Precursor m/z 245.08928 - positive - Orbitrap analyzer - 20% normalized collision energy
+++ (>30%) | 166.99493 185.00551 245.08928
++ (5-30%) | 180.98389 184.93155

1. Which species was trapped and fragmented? [M+Na]+
2. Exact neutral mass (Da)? 222.1004
3. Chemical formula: C11H14N2O3
4. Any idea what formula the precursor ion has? C11H14N2NaO3+
